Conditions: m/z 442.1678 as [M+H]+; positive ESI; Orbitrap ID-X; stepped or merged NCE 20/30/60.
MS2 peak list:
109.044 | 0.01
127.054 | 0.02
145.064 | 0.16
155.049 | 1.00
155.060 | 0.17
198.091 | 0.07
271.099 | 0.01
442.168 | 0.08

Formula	C25H20FN5O2
Smiles	O=C(NCCn1ncc2c(=O)n(Cc3ccc(F)cc3)cnc21)c1cccc2ccccc12
